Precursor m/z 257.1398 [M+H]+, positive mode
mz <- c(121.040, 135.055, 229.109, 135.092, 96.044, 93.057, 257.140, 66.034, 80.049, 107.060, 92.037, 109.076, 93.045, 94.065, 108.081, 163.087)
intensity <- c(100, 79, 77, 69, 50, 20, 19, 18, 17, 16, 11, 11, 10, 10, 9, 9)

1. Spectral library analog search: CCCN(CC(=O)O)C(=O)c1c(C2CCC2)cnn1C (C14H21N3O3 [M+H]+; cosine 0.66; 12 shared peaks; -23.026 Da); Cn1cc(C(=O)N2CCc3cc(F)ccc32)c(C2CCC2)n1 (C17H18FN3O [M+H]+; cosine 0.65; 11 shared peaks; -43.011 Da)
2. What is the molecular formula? C14H16N4O
3. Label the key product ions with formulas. 229.109 C12H13N4O+; 135.055 C7H7N2O+; 121.040 C6H5N2O+
4. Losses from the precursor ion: C2H4 (ethylene) to 229.109
5. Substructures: amide, pyridine, pyrazole
6. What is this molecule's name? 4-cyclobutyl-1-methyl-N-(pyridin-4-yl)-1H-pyrazole-5-carboxamide
7. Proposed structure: c1nn(C)c(C(=O)Nc2ccncc2)c1C1CCC1
8. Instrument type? Orbitrap ID-X, MSn scans merged into one pseudo-MS2
9. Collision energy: merged NCE 20/30/40/60
